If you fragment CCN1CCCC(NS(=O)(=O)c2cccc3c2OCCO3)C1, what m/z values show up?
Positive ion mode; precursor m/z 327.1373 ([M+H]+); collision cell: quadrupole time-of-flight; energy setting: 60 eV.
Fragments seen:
```
    Peak: 107.013 / 100 <C6H3O2+>
    Peak: 84.081 / 77 <C5H10N+>
    Peak: 112.113 / 53 <C7H14N+>
    Peak: 98.097 / 39 <C6H12N+>
    Peak: 82.066 / 19 <C5H8N+>
    Peak: 110.097 / 12 <C7H12N+>
    Peak: 96.081 / 11 <C6H10N+>
    Peak: 135.045 / 8 <C8H7O2+>
    Peak: 79.018 / 7 <C5H3O+>
    Peak: 77.039 / 5 <C6H5+>
    Peak: 79.055 / 3 <C6H7+>
    Peak: 80.049 / 3 <C5H6N+>
    Peak: 99.093 / 2 <C5H11N2+>
```
